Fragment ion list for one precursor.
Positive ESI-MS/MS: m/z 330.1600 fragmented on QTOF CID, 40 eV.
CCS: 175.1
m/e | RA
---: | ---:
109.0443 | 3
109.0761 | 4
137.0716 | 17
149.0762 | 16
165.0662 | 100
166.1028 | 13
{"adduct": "[M+H]+", "formula": "C18H20FN3O2", "groups": "urea, benzene ring, pyridine, aryl fluoride", "smiles": "C(=O)(Nc1c(C)ccn(C)c1=O)N1CCc2cccc(F)c2C1C"}
